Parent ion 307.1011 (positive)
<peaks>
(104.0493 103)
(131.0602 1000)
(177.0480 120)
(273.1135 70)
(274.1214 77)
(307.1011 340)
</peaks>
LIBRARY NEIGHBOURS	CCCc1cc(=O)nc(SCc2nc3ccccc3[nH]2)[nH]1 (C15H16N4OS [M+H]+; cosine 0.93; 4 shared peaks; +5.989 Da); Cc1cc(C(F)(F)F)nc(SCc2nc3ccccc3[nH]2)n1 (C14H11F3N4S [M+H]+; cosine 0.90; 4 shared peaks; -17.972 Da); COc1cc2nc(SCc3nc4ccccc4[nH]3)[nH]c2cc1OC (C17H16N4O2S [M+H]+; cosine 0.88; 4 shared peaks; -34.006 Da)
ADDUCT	[M+H]+
CANDIDATE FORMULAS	C17H14N4S (-0.3 ppm), C13H17ClF2N2O2 (-2.7 ppm), C8H20ClFN4O3S (+3.1 ppm), C10H20F2O6S (-3.4 ppm); 27 CHNOPSFCl formulas within 5 ppm
FORMULA	C17H14N4S
FRAGMENTS	177.0480 C9H9N2S+, 131.0602 C8H7N2+
GROUPS	thioether; benzene ring; imidazole; pyrimidine
SMILES	Cc1nc(SCc2nc3ccccc3[nH]2)c2ccccc2n1
NAME	4-(1H-Benzoimidazol-2-ylmethylsulfanyl)-2-methyl-quinazoline
INSTRUMENT	Orbitrap ID-X
COLLISION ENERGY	stepped or merged NCE 20/30/60
